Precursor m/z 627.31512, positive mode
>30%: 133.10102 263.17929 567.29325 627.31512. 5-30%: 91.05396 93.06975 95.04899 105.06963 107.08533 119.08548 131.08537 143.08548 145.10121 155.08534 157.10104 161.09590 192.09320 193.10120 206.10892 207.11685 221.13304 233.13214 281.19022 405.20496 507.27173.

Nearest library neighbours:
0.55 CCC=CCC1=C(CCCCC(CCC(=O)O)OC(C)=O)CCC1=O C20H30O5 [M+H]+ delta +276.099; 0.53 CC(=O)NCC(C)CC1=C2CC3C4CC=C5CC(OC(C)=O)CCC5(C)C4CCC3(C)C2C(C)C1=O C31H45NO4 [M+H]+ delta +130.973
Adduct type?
[M+Na]+
Which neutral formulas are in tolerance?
C34H44N4O6 (-0.3 ppm), C33H48O10 (+1.9 ppm), C22H47ClF6N8S (+3.6 ppm); 191 CHNOPSFCl formulas within 5 ppm
Chemical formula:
C33H48O10
Detected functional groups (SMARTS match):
ester
Structure, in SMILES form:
C=C1C(OC(C)=O)CCC2(C)C(OC(C)=O)C(OC(C)=O)C3=C(C)CC(OC(=O)C(C)CC)C(C(OC(C)=O)C12)C3(C)C
What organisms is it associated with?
Taxus wallichiana
Which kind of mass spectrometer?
Orbitrap ID-X
Energy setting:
NCE 20/30/60 merged
